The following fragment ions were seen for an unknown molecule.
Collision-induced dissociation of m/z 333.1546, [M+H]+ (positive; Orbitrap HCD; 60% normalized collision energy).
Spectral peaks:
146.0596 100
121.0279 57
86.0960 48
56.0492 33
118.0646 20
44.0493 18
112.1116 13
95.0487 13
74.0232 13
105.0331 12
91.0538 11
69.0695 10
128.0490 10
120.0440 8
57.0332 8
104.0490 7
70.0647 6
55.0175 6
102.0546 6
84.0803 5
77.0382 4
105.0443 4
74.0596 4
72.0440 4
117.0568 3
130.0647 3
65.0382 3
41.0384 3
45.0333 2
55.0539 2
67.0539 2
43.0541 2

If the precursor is [M+H]+, then M = 333.1546 - 1.0073 = 332.1473 Da.
Mass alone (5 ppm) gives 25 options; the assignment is C16H20N4O4, error -3.4 ppm, RDBE 9.
Main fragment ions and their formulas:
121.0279 C7H5O2+, loss of C9H16N4O2
112.1116 C7H14N+, loss of C9H7N3O4
95.0487 C6H7O+, loss of C10H14N4O3
86.0960 C5H12N+, loss of C11H9N3O4; leucine/isoleucine immonium
74.0232 C2H4NO2+, loss of C14H17N3O2
56.0492 C3H6N+, loss of C13H15N3O4
44.0493 C2H6N+, loss of C14H15N3O4
Cleaved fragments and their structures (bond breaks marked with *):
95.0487 *C(=O)C(*)CC(C)C
86.0960 *NC(*)CC(C)C
74.0232 *NC(*)C(=O)O
Annotation: CC(C)CC(NC(=O)C(C)n1nnc2ccccc2c1=O)C(=O)O, C16H20N4O4
